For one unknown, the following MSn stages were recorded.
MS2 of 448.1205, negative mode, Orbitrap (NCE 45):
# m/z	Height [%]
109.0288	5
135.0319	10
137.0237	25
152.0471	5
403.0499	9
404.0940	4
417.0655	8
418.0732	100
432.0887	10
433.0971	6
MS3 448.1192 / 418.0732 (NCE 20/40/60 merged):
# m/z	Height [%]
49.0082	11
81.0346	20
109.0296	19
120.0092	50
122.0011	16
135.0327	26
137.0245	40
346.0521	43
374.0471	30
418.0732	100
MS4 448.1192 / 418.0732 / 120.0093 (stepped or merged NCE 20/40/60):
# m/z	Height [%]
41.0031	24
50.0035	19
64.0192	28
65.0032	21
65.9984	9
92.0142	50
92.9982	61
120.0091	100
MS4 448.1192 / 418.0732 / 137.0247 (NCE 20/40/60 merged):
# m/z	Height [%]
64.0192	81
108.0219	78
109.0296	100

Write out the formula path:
C25H19FNO6-, minus C2H6 gives C23H13FNO6-
Adduct: [M-H]-. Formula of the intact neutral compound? C25H20FNO6. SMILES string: COc1cc(C(=O)Nc2ccc3oc(-c4ccccc4F)cc(=O)c3c2)cc(OC)c1OC.
